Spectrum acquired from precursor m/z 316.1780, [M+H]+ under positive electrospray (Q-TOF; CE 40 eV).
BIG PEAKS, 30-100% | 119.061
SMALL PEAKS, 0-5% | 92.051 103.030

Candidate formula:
C16H21N5O2
Deduced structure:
Cc1noc(C2CC(O)C(CNCc3cc(C#N)n(C)c3)C2)n1
